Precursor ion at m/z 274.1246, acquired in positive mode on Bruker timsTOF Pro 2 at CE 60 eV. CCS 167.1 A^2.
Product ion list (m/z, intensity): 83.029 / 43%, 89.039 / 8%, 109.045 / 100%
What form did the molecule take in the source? [M+H]+. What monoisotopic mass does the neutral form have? 273.1165. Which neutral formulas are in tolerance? C10H22Cl2FN3 (-0.6 ppm), C13H17F2NO3 (-1.2 ppm), C16H16FNO2 (+3.0 ppm), C9H13F2N7O (+8.6 ppm); 20 CHNOPSFCl formulas within 10 ppm. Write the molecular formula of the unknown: C16H16FNO2. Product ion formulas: 109.045 C7H6F+; 89.039 C7H5+. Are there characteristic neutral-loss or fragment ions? 109.045 = fluorobenzyl. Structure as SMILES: COCc1cccc(C(=O)NCc2ccc(F)cc2)c1.
